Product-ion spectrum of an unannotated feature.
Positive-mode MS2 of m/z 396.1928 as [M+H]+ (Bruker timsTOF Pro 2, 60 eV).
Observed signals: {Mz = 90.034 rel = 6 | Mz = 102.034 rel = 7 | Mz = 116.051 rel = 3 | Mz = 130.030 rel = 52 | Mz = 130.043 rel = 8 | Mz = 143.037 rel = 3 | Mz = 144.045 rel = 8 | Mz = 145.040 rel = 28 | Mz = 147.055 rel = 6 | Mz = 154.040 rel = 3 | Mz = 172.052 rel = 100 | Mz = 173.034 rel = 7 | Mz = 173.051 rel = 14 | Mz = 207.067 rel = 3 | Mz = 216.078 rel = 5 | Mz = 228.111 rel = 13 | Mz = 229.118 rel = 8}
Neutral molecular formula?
C22H25N3O4
Candidate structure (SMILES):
Cc1ccc(C2COCCN2C(=O)c2nn(CC(C)C)c(=O)c3ccccc23)o1
